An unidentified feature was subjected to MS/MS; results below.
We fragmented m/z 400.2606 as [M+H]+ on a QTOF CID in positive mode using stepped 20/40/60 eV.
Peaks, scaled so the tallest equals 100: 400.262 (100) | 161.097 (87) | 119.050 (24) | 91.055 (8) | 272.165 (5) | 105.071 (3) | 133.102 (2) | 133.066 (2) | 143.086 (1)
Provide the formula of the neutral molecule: C23H33N3O3
Report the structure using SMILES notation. CC1(C)Cc2cccc(CN3CCC(C(=O)N4CCC(C(N)=O)CC4)CC3)c2O1
